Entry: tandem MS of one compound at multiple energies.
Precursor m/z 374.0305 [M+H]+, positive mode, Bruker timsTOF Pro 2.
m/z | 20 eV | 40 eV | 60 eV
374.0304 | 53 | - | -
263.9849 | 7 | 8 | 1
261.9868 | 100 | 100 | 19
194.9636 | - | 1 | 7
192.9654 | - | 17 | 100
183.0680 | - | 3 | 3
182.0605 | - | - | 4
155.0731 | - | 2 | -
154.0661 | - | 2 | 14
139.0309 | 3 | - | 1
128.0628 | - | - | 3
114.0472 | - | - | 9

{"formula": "C17H13BrFN3O", "smiles": "Cn1c(C(=O)Nc2ccncc2F)ccc1-c1ccccc1Br"}
